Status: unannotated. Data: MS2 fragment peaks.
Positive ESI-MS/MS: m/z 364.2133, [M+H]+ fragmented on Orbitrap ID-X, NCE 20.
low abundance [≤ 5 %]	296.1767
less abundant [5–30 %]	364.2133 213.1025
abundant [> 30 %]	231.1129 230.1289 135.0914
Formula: C21H25N5O
Groups: amide; benzene ring; piperidine; pyrazole
Smiles: Cc1cc(C)cc(-n2nc(C(=O)N3CCCCC3c3cn[nH]c3)cc2C)c1
